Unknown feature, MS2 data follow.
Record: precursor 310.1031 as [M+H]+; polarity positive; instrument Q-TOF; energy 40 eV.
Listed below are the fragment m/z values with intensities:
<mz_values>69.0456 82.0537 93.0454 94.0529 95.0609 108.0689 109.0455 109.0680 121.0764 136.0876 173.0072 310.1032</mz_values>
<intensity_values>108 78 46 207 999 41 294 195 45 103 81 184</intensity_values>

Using [M+H]+, the arithmetic 310.1031 - 1.0073 gives 309.0958 Da for M.
At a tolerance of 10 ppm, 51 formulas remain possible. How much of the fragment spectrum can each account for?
C9H11F4N7O -1.0 ppm, 100%
C12H10F3N7 +2.7 ppm, 100%
C14H16FN3O2S +3.6 ppm, 100%
Fragment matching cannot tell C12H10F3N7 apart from C14H16FN3O2S; the correct formula is C14H16FN3O2S (+3.6 ppm, RDBE 8).
Going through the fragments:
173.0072 C7H6FO2S+, loss of C7H11N3
121.0764 C7H9N2+, loss of C7H8FNO2S
109.0455 C7H6F+, loss of C7H11N3O2S; fluorobenzyl
95.0609 C5H7N2+, loss of C9H10FNO2S
94.0529 C5H6N2+, loss of C9H11FNO2S
82.0537 C4H6N2+, loss of C10H11FNO2S
69.0456 C3H5N2+, loss of C11H12FNO2S
Substructure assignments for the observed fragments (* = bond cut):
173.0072 *S(=O)(=O)c1ccc(F)c(C)c1
121.0764 *CCC(C*)c1ncc[nH]1
109.0455 *c1ccc(F)c(C)c1
82.0537 *C(*)c1ncc[nH]1
The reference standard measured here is 2-[1-(4-fluoro-3-methylbenzenesulfonyl)pyrrolidin-3-yl]-1H-imidazole, C14H16FN3O2S, Cc1cc(S(=O)(=O)N2CCC(c3ncc[nH]3)C2)ccc1F.
